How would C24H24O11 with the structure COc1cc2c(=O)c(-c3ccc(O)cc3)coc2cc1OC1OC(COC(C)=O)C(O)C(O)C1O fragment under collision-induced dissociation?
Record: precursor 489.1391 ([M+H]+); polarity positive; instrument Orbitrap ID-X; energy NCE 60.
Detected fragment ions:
BIG PEAKS (30-100%): 285.0760; 270.0524
MID-SIZE PEAKS (5-30%): 242.0574; 229.0860; 225.0547; 197.0596
SMALL PEAKS (0-5%): 257.0811; 169.0647; 167.0338; 145.0282
